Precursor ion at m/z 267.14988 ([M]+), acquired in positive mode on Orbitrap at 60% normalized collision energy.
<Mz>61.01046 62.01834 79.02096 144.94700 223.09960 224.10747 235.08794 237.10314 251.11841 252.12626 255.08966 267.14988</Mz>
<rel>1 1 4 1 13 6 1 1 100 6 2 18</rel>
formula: C17H19N2O+
fragments: 252.12626 C16H16N2O+; 251.11841 C16H15N2O+; 224.10747 C15H14NO+; 223.09960 C15H13NO+
class: 1-benzopyrans
smiles: CN(C)c1ccc2cc3ccc(=[N+](C)C)cc-3oc2c1
name: 3,6-bis(dimethylamino)xanthylium
